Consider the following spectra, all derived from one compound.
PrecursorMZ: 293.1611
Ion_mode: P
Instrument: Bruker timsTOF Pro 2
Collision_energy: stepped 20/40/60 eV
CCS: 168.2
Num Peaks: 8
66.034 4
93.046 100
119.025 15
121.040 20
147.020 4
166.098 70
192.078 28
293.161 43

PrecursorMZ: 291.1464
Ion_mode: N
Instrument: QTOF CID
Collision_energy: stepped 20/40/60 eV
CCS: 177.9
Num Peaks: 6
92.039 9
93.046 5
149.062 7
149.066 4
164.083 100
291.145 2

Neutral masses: 292.1538 from 293.1611 as [M+H]+, 292.1537 from 291.1464 as [M-H]-.
Q: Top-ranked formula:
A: C14H20N4O3
Q: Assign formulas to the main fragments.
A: from the [M+H]+ precursor, 192.078 C9H10N3O2+, 166.098 C8H12N3O+, 121.040 C6H5N2O+, 119.025 C6H3N2O+, 93.046 C5H5N2+
Q: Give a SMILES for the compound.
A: CN(C)C(=O)c1cc(NC(=O)NC2(C)CCOC2)ccn1
